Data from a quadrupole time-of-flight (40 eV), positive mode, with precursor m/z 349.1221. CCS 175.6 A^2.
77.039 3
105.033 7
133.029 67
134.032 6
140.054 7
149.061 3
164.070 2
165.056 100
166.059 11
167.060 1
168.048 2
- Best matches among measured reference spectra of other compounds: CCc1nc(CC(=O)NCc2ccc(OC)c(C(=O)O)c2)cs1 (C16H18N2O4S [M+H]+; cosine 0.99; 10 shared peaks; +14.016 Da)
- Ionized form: [M+H]+
- Candidate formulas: C17H20N2O4S (+1.3 ppm), C18H13FN6O (+3.8 ppm), C11H23Cl2FN4O3 (+4.9 ppm); 93 CHNOPSFCl formulas within 10 ppm
- What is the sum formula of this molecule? C17H20N2O4S
- Which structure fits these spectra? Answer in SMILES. COc1ccc(CNC(=O)Cc2csc(C(C)C)n2)cc1C(=O)O
